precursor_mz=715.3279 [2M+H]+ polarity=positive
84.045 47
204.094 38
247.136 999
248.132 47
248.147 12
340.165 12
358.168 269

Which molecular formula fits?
C18H20FN5O2
SMILES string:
O=C1CCC(C(=O)N2CCN(c3cc(-c4ccccc4F)n[nH]3)CC2)N1
MS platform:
Bruker timsTOF Pro 2
CE:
60 eV
CCS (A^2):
245.3
